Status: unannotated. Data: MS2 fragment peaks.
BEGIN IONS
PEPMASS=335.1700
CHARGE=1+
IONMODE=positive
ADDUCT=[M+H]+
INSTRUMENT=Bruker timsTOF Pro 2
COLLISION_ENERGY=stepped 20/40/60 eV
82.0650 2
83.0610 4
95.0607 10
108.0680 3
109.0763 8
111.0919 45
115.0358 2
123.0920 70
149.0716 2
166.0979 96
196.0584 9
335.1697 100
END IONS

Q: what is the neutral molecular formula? C14H21F3N4O2. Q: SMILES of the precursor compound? C1CN(C(=O)NCc2cn(C)nc2CC)CCC1(O)C(F)(F)F.
